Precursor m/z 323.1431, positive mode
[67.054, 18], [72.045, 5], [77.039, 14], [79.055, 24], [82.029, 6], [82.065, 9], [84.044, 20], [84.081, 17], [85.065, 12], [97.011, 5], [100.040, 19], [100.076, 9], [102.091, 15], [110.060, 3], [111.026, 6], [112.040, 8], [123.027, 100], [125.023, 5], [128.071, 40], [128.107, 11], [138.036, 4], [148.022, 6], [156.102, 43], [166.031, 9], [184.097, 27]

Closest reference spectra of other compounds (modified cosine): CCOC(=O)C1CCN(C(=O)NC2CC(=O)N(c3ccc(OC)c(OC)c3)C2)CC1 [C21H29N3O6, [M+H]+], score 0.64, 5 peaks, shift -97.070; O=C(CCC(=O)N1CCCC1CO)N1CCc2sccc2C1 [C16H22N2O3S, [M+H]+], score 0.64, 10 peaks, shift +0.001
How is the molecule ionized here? [M+H]+
Neutral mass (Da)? 322.1351
Chemical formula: C16H22N2O3S
Q: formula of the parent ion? C16H23N2O3S+
Can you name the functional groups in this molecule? amide, alcohol, pyrrolidine, thiophene
Structure, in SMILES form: c12ccsc1CCN(C(=O)CCC(=O)N1CCC(CO)C1)C2
Common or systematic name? 1-[3-(hydroxymethyl)pyrrolidin-1-yl]-4-{4H,5H,6H,7H-thieno[3,2-c]pyridin-5-yl}butane-1,4-dione
Instrument: Bruker timsTOF Pro 2
Collision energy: 60 eV
Collision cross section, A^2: 180.9
